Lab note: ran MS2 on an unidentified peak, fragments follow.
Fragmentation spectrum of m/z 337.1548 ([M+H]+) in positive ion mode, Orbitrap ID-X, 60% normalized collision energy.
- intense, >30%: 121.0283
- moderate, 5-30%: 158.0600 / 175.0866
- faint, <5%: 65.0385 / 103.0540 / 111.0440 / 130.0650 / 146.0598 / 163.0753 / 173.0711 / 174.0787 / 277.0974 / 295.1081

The [M+H]+ assignment implies a neutral mass of 337.1548 - 1.0073 = 336.1475 Da.
Formula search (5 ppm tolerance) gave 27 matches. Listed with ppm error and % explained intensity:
C20H20N2O3 +0.4 ppm, 100%
C17H21FN2O4 -3.0 ppm, 96%
C14H21N6O2P +3.5 ppm, 98%
C13H17FN8O2 +5.0 ppm, 98%
Parsimony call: C20H20N2O3 (+0.4 ppm, RDBE 12) beats C14H21N6O2P, which covers the fragments equally but needs more heteroatom kinds.
Working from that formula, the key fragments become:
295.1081 C17H15N2O3+, loss of propene (C3H6)
277.0974 C17H13N2O2+, loss of C3H8O
175.0866 C10H11N2O+, loss of C10H10O2
173.0711 C10H9N2O+, loss of C10H12O2
158.0600 C10H8NO+, loss of C10H13NO2
130.0650 C9H8N+, loss of C11H13NO3
121.0283 C7H5O2+, loss of C13H16N2O
Observed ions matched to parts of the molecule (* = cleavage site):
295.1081 *Oc1ccc(C(=O)NCc2cncc(-c3ccoc3)c2)cc1
277.0974 *c1ccc(C(=O)NCc2cncc(-c3ccoc3)c2)cc1
175.0866 *NCc1cncc(-c2ccoc2)c1
173.0711 *NCc1cncc(-c2ccoc2)c1
Everything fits CC(C)Oc1ccc(C(=O)NCc2cncc(-c3ccoc3)c2)cc1, a C20H20N2O3 molecule.
